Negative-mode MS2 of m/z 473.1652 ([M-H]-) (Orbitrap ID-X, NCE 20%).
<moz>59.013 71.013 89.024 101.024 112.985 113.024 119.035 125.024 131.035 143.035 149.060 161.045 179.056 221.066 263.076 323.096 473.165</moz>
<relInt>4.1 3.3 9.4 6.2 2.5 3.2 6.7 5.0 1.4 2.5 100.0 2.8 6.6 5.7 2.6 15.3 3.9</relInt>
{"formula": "C21H30O12", "smiles": "C=CCc1ccc(OC2OC(COC3OC(CO)C(O)C(O)C3O)C(O)C(O)C2O)c(O)c1"}
